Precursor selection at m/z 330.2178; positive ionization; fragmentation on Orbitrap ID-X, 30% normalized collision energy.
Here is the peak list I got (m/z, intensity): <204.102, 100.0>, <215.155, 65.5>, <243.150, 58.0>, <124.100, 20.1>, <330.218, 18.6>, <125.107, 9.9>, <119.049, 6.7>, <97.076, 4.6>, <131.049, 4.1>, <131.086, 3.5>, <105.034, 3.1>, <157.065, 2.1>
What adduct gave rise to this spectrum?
[M+H]+
Determine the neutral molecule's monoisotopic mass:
329.2103
Mass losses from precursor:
C4H9NO (morpholine) to 243.150
What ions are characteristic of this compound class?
105.034 = benzoyl
Which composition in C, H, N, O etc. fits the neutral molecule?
C19H27N3O2
State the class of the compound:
Benzenoids > Benzene and substituted derivatives > Benzoic acids and derivatives
Enter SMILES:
O=C(c1ccc(CN2CCOCC2)cc1)N1CCN(C2CC2)CC1
Library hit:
Bavisant
